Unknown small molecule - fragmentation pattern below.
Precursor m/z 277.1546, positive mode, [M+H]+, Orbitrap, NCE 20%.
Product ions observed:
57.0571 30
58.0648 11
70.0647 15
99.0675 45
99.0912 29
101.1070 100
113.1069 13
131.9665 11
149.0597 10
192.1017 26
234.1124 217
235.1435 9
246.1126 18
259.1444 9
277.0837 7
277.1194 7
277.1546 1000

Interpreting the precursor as [M+H]+ gives M = 277.1546 - 1.0073, i.e. 276.1473 Da.
5 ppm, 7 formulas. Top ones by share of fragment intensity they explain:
C15H20N2O3 -0.2 ppm, 98%
C13H22F2N2S +0.5 ppm, 80%
C8H20N8OS -2.7 ppm, 90%
C15H20N2O3 (-0.2 ppm, RDBE 7) gives the best fit to the product ions.
Top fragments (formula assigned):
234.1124 C13H16NO3+, loss of C2H5N
101.1070 C5H13N2+, loss of C10H8O3
99.0675 C5H9NO+, loss of C10H12NO2
Assign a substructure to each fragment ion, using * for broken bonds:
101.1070 *N1CCN(C)CC1
Spectrum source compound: CC(=O)c1ccc(OCC(=O)N2CCN(C)CC2)cc1, C15H20N2O3.
